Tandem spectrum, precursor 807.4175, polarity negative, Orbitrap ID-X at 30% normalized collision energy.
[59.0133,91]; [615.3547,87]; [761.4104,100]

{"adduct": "[M+HCOO]-", "formula": "C41H62O13", "diagnostic_ions": "59.0133 = acetate or sugar cross-ring ion", "rdbe": "11", "name": "Picfeltarraenin IA", "smiles": "C12(C)C(=O)CC3(C)C(C4(C)OC(C(C)C)=CC4=O)C(O)CC3(C)C1CC=C1C2CCC(OC2OCC(O)C(O)C2OC2OC(C)C(O)C(O)C2O)C1(C)C", "reported_from": "Picria felterrae"}
